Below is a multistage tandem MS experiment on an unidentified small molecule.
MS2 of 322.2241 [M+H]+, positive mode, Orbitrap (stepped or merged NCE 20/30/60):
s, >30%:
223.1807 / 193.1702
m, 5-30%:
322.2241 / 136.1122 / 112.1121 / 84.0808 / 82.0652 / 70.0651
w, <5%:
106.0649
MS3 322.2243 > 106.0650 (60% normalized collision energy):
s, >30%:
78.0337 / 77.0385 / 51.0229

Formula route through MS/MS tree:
C16H28N5O2+ -(C9H20N4O2)-> C7H8N+
FORMULA: C16H27N5O2
SMILES: CC(C)N1CCCC(N2CCCC(n3cc(CO)nn3)C2)C1=O
